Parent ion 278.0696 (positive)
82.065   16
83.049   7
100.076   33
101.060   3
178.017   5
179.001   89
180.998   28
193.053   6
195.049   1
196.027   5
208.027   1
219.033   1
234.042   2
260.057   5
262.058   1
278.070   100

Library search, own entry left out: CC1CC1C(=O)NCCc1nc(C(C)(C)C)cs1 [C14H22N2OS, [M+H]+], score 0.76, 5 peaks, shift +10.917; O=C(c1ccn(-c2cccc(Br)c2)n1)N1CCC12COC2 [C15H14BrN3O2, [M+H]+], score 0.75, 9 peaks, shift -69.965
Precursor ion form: [M+H]+
Which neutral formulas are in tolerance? C10H15NO6S (+1.1 ppm), C13H12ClN3O2 (+1.9 ppm), C12H17Cl2NO2 (-4.7 ppm), C8H14F3NO4S (+10.0 ppm); 38 CHNOPSFCl formulas within 10 ppm
MolecularFormula: C13H12ClN3O2
Calculated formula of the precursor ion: C13H13ClN3O2+
Mass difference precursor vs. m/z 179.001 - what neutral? C5H9NO
Rings/DBs: 9
Which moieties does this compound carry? amide, benzene ring, morpholine, pyrazole, aryl chloride
Connectivity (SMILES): C1OCC2CC1N2C(=O)c1n[nH]c2ccc(Cl)cc12
Instrument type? Bruker timsTOF Pro 2
Collision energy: 20 eV
CCS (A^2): 160.1
